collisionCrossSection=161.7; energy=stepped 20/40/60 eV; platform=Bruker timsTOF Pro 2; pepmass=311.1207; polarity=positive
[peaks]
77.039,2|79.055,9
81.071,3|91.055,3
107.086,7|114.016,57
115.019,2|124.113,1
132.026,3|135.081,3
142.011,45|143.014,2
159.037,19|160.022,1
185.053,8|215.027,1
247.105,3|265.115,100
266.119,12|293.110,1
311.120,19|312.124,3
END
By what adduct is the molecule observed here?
[M+H]+
Which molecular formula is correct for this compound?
C15H16F2N2O3
Output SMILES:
C12CCCCC1CC(C(=O)O)N2C(=O)c1ncc(F)cc1F
